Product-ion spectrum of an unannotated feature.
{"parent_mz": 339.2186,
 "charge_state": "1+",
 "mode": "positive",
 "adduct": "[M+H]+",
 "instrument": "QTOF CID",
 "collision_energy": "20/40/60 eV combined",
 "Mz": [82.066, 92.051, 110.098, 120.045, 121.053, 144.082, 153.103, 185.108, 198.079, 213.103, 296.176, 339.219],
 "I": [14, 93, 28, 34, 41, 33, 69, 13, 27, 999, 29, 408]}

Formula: C20H26N4O
Smiles: Cc1cc(C(=O)N2CCC3(CN(C)C3)C2)c(C)n1Cc1ccncc1
